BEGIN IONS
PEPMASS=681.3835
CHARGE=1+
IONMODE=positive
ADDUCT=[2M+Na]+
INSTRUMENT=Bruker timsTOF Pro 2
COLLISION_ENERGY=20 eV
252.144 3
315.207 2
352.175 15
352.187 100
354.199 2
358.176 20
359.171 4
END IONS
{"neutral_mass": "329.1964", "formula": "C16H23N7O", "precursor_ion": "C32H46N14NaO2+"}
